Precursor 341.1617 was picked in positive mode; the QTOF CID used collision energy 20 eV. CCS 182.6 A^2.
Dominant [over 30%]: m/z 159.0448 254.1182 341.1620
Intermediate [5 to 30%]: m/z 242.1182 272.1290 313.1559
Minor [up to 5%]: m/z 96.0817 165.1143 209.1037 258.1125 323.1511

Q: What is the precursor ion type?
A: [M+H]+
Q: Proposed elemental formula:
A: C18H20N4O3
Q: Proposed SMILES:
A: Cc1ccc2oc(C(=O)N3CCCC(O)(Cn4ccnn4)C3)cc2c1
